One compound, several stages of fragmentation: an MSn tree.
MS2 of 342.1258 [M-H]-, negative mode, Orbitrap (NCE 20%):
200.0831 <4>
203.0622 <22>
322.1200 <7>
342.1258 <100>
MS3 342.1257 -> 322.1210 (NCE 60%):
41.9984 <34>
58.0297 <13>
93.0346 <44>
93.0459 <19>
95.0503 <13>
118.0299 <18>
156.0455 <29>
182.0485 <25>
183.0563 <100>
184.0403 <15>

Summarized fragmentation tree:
C18H17FN3O3- -(FH)-> C18H16N3O3-
{"formula": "C18H18FN3O3", "smiles": "O=C(CC1CCCC(=O)N1)Nc1ccc(Oc2ccccc2F)nc1"}
